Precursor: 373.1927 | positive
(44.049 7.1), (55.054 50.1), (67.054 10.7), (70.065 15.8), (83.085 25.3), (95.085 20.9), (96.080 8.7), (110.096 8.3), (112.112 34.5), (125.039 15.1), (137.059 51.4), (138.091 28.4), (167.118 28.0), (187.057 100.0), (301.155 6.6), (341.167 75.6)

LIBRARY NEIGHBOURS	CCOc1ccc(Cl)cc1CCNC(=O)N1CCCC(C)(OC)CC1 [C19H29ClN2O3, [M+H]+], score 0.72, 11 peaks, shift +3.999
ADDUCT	[M+H]+
NEUTRAL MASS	372.1861
FORMULA	C18H26F2N2O4
FRAGMENTS	341.167 C17H23F2N2O3+, 187.057 C9H9F2O2+, 137.059 C8H9O2+, 112.112 C7H14N+, 55.054 C4H7+
NEUTRAL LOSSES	CH4O (methanol) to 341.167
SMILES	COc1ccc(CNC(=O)N2CCCC(C)(OC)CC2)cc1OC(F)F
INSTRUMENT	Orbitrap ID-X
COLLISION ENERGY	merged NCE 15/20/60
